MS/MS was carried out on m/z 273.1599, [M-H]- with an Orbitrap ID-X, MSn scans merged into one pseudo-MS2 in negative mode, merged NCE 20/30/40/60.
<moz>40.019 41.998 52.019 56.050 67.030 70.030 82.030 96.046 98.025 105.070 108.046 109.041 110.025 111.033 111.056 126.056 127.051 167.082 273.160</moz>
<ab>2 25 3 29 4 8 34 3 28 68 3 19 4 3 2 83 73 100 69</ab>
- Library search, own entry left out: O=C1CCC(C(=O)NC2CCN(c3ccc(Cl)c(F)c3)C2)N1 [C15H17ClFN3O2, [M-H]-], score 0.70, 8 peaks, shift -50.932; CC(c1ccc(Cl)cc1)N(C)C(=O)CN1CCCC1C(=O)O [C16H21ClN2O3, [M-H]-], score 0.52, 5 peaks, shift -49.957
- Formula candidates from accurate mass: C11H23ClN6 (-0.4 ppm), C11H22F4N2O (+1.3 ppm), C9H19FN8O (+2.2 ppm), C16H22N2O2 (-3.5 ppm)
- Provide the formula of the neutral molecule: C16H22N2O2
- Report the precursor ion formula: C16H21N2O2-
- Propose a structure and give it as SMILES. Cc1ccccc1CC(C)(C)NC(=O)C1CCC(=O)N1
